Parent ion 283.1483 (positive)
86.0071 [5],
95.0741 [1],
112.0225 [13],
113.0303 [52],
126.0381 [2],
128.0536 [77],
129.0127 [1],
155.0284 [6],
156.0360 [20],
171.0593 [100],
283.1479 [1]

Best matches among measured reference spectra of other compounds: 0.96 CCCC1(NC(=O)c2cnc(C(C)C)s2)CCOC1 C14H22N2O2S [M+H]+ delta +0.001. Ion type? [M+H]+. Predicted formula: C14H22N2O2S. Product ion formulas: 171.0593 C7H11N2OS+, 128.0536 C6H10NS+, 113.0303 C5H7NS+. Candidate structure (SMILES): CCC1(NC(=O)c2cnc(C(C)C)s2)CCOCC1. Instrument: Bruker timsTOF Pro 2. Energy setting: 40 eV. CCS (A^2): 173.5.
